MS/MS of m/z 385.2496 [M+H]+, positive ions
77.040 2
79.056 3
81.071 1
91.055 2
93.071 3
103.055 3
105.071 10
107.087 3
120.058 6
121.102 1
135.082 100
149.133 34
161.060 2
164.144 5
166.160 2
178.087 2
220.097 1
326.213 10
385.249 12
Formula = C23H32N2O3
Groups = amide, methoxy, benzene ring
Name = N-[(adamantan-1-yl)methyl]-3-acetamido-3-(4-methoxyphenyl)propanamide
Smiles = COc1ccc(C(CC(=O)NCC23CC4CC(CC(C4)C2)C3)NC(C)=O)cc1
Instrument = Bruker timsTOF Pro 2
Collision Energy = stepped 20/40/60 eV
Ccs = 203.8
